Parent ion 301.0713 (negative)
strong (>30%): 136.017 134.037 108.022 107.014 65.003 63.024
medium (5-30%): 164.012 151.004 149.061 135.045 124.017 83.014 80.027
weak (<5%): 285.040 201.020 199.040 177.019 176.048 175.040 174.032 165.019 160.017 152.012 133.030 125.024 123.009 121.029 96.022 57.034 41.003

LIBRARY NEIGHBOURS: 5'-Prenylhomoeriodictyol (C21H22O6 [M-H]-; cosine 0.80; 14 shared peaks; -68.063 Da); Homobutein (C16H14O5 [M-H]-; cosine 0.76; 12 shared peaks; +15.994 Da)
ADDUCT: [M-H]-
CANDIDATE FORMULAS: C11H21Cl2FN2S (-0.3 ppm), C16H14O6 (-1.5 ppm), C9H17ClF2N4OS (+2.0 ppm), C11H23ClO3S2 (+2.9 ppm), C10H20Cl2N2O4 (-4.8 ppm); 29 CHNOPSFCl formulas within 5 ppm
FORMULA: C16H14O6
CLASS: Phenylpropanoids and polyketides > Flavonoids > O-methylated flavonoids
NAME: Homoeriodictyol
SMILES: COc1cc(C2CC(=O)c3c(O)cc(O)cc3O2)ccc1O
REPORTED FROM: Eriodictyon californicum, Viscum angulatum, Tanacetum sibiricum, Eriodictyon angustifolium and others
INSTRUMENT: Orbitrap ID-X
COLLISION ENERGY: NCE 60
